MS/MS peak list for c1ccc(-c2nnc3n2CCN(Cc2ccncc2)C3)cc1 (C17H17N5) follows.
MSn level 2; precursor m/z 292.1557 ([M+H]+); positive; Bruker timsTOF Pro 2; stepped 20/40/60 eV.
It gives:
77.0394 48
92.0504 75
93.0578 54
104.0502 408
135.0923 62
158.0718 95
172.0874 132
292.1567 999
